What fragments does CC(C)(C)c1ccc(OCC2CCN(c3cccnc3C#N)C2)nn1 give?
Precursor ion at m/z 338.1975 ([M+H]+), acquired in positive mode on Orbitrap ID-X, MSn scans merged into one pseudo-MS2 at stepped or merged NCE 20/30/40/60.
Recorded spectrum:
169.0760  100 [C11H9N2+]
186.1026  95 [C11H12N3+]
170.0713  43 [C10H8N3+]
168.0682  40 [C11H8N2+]
76.0181  22 [C5H2N+]
131.0604  21 [C8H7N2+]
115.0541  17
130.0400  15 [C7H4N3+]
141.0572  15 [C10H7N+]
142.0651  15 [C10H8N+]
103.0290  13 [C6H3N2+]
338.1980  12 [C19H24N5O+]
55.0541  11 [C4H7+]
140.0494  11 [C10H6N+]
116.0494  10 [C8H6N+]
184.0869  9 [C11H10N3+]
